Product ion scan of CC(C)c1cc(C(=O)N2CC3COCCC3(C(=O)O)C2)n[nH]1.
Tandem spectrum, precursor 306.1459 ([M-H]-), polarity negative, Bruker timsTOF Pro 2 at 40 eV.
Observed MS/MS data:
MZ = 152.0827,109.0766,262.1557,232.1453,164.0822,81.0452,170.0820,218.1310
Intensity = 100,75,47,24,6,6,5,4
annotation = C7H10N3O-,C6H9N2-,C14H20N3O2-,C13H18N3O-,C8H10N3O-,-,C8H12NO3-,C12H16N3O-
Collision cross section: 177.0
